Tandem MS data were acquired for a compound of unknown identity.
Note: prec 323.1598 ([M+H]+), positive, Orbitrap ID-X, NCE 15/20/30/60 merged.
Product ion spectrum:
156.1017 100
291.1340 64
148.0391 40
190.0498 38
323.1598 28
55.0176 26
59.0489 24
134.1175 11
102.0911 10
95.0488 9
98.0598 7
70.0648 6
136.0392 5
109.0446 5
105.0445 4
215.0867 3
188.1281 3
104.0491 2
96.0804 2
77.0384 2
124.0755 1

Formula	C16H22N2O5
Rdbe	7
Smiles	COCCN(CCOC)C(=O)CCn1c(=O)oc2ccccc21
